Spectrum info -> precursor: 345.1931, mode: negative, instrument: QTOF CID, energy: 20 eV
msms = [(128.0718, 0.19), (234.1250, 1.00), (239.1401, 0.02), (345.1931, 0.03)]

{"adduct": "[M-H]-", "formula": "C18H26N4O3", "smiles": "O=C(Nc1cnccc1CO)C1CCCN(C(=O)NC2CCCC2)C1"}
